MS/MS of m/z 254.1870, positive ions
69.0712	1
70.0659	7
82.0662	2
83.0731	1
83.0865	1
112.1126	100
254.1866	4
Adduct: [M+H]+
Formula: C13H23N3O2
Precursor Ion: C13H24N3O2+
Smiles: O=C1CCC(=O)N1CCNC1C(C)CCNC1C
Instrument: Bruker timsTOF Pro 2
Collision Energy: stepped 20/40/60 eV
Ccs: 159.3
